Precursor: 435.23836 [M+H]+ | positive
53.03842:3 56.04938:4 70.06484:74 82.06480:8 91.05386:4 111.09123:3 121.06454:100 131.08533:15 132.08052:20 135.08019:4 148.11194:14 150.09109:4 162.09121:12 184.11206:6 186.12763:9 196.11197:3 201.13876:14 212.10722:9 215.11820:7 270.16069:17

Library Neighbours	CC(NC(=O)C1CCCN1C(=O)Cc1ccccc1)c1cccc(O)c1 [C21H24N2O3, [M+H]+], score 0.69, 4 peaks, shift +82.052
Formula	C25H30N4O3
Precursor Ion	C25H31N4O3+
Diagnostic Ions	91.05386 = benzyl/tropylium
Smiles	COc1cccc(CNC(=O)CN2CCC3(CC2)N=C(c2ccc(C)c(C)c2)C(=O)N3)c1
Instrument	Orbitrap ID-X
Collision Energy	NCE 60%
